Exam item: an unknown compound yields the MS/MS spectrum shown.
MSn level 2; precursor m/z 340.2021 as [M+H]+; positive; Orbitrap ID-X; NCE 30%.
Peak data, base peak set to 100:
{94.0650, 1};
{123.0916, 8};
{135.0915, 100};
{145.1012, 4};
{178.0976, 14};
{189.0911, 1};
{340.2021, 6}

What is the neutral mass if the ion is [M+H]+? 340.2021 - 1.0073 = 339.1948 Da.
5 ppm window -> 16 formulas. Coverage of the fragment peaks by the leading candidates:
C20H25N3O2 +0.4 ppm, 100%
C17H26FN3O3 -2.9 ppm, 100%
C15H26ClN7 +3.0 ppm, 99%
C13H22FN9O +5.0 ppm, 99%
In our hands C20H25N3O2 and C17H26FN3O3 covered the product ions equally; we went with C20H25N3O2 (+0.4 ppm, RDBE 10).
Main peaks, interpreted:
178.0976 C9H12N3O+, loss of C11H14O
145.1012 C11H13+, loss of C9H13N3O2
135.0915 C8H11N2+, loss of C12H15NO2
123.0916 C7H11N2+, loss of C13H15NO2
Product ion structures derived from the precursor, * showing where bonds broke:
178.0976 *C(=O)NCc1cc(C2CC2)nn1C
135.0915 *Cc1cc(C2CC2)nn1C
123.0916 *c1cc(C2CC2)nn1C
Best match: C1(C(=O)NCc2cc(C3CC3)nn2C)CCCOC1c1ccccc1 [C20H25N3O2]
